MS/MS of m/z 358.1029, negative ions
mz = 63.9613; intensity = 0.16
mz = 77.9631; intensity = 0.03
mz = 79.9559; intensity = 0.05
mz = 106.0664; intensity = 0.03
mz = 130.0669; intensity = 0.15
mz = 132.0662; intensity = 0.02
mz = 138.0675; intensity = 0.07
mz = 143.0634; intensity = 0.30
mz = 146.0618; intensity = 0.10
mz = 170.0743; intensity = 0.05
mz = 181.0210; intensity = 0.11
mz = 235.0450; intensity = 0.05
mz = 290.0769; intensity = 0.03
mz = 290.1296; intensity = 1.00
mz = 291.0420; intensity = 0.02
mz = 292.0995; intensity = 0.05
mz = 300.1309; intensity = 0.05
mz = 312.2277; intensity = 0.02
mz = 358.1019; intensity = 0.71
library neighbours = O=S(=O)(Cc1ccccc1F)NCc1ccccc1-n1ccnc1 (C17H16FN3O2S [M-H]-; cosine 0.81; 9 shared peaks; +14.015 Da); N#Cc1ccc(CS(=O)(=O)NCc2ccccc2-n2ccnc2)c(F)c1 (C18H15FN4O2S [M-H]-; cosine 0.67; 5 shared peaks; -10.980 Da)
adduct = [M-H]-
formula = C18H18FN3O2S
smiles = Cc1ccc(CS(=O)(=O)NCc2ccccc2-n2ccnc2)c(F)c1
instrument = Bruker timsTOF Pro 2
collision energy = stepped 20/40/60 eV
ccs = 187.8
